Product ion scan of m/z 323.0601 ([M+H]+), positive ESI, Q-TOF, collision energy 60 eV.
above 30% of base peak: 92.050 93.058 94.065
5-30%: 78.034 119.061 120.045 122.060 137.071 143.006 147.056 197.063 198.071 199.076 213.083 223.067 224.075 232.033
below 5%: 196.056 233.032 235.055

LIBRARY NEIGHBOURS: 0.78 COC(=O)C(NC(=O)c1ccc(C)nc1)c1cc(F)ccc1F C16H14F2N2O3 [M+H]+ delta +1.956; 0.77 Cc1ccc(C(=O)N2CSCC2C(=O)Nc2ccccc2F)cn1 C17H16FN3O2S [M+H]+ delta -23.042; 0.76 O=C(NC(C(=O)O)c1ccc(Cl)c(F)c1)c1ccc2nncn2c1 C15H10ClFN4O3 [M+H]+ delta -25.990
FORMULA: C15H12ClFN2O3
FRAGMENTS: 147.056 C8H7N2O+, 137.071 C7H9N2O+, 94.065 C6H8N+, 93.058 C6H7N+, 92.050 C6H6N+
SMILES: Cc1ccc(C(=O)NC(C(=O)O)c2ccc(Cl)c(F)c2)cn1
NAME: 2-(4-chloro-3-fluorophenyl)-2-[(6-methylpyridin-3-yl)formamido]acetic acid
